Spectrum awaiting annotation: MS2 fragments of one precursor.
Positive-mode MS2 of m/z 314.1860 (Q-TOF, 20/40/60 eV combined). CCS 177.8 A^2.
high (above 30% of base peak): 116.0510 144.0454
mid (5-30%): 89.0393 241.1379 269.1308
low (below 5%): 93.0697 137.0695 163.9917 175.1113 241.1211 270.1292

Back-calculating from [M+H]+, 314.1860 - 1.0073 yields a neutral mass of 313.1787 Da.
Within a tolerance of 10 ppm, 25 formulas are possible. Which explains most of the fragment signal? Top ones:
C18H23N3O2 -1.0 ppm, 97%
C13H24ClN7 +1.8 ppm, 72%
C11H23N9S -3.2 ppm, 45%
C11H20FN9O +4.0 ppm, 44%
C14H19N9 +7.6 ppm, 88%
Anyone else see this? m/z 241.1379 fits C15H17N2O+ from C18H23N3O2 but nothing from C14H19N9.
Top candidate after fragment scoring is C18H23N3O2 at -1.0 ppm with RDBE 9.
Explaining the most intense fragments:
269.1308 C16H17N2O2+, loss of dimethylamine or ethylamine (C2H7N)
241.1379 C15H17N2O+, loss of C3H7NO
144.0454 C9H6NO+, loss of C9H18N2O
116.0510 C8H6N+, loss of C10H18N2O2
93.0697 C7H9+, loss of C11H15N3O2
89.0393 C7H5+, loss of C11H19N3O2
Q: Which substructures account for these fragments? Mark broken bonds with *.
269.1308 *C(=O)C1(NC(=O)c2ccc3cc[nH]c3c2)CCCCC1
241.1379 *C1(NC(=O)c2ccc3cc[nH]c3c2)CCCCC1
144.0454 *C(=O)c1ccc2cc[nH]c2c1
116.0510 *c1ccc2cc[nH]c2c1
In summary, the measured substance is CCNC(=O)C1(NC(=O)c2ccc3cc[nH]c3c2)CCCCC1, of composition C18H23N3O2.
